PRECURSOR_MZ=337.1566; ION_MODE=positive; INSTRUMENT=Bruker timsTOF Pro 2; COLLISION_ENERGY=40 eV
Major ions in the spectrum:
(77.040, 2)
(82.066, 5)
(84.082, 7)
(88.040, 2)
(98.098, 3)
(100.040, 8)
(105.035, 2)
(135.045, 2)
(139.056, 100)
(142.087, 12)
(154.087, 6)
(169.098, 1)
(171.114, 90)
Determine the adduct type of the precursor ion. [M+H]+. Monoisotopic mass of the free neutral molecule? 336.1485. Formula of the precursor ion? C17H22FN2O4+. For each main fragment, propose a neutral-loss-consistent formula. 171.114 C8H15N2O2+, 142.087 C7H12NO2+, 139.056 C8H8FO+, 100.040 C4H6NO2+, 84.082 C5H10N+, 82.066 C5H8N+. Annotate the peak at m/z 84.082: C5H10N+. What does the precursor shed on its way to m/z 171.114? C9H7FO2. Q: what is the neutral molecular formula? C17H21FN2O4. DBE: 8. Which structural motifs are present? amide; methoxy; carbamate; benzene ring; pyrrolidine; aryl fluoride. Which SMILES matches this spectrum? COc1ccc(CC(=O)N2CCC(CN3CCOC3=O)C2)cc1F.
